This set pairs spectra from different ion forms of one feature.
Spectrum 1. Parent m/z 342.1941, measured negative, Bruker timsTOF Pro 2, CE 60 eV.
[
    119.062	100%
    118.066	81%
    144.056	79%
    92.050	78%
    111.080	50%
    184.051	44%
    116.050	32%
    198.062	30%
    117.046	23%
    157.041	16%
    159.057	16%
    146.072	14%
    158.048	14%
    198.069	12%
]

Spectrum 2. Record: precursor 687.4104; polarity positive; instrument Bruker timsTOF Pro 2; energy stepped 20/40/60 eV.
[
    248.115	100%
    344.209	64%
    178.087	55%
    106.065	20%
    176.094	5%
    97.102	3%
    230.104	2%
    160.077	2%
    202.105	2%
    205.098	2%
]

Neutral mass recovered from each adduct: 343.2014 from 342.1941 as [M-H]-; 343.2016 from 687.4104 as [2M+H]+.
Formula: C18H25N5O2
Fragments: from the [2M+H]+ precursor, 344.209 C18H26N5O2+, 248.115 C11H14N5O2+, 178.087 C10H12NO2+, 176.094 C8H10N5+, 106.065 C7H8N+
Smiles: CC(OC1CCCCCC1)C(=O)Nc1ccc(Cc2nnn[nH]2)cc1
